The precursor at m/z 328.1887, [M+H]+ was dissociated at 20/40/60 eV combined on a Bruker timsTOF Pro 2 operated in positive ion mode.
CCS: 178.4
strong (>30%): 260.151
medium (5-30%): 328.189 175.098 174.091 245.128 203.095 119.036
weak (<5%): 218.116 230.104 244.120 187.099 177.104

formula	C16H21N7O
groups	amide; pyrazole; pyrimidine
smiles	CN(CCn1cccn1)C(=O)c1cc(C(C)(C)C)n2ncnc2n1
name	7-tert-butyl-N-methyl-N-[2-(1H-pyrazol-1-yl)ethyl]-[1,2,4]triazolo[1,5-a]pyrimidine-5-carboxamide
